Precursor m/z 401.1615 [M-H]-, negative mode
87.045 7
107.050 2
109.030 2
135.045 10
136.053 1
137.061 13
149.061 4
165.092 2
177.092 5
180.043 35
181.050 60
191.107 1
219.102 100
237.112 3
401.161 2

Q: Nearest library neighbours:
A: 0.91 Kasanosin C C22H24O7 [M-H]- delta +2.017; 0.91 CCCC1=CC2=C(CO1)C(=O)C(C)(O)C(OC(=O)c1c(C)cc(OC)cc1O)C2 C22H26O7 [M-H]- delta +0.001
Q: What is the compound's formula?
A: C22H26O7
Q: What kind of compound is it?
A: Organoheterocyclic compounds > Azaphilones
Q: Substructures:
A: ester; ketone; phenol; alcohol; methoxy; benzene ring
Q: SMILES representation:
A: CCCC1=CC2=C(CO1)C(=O)C(C)(OC(=O)c1c(C)cc(OC)cc1O)C(O)C2
Q: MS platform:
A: Orbitrap ID-X
Q: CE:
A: NCE 20
